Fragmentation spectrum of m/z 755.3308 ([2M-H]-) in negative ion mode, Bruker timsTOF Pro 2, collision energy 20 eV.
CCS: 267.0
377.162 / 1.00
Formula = C21H22N4O3
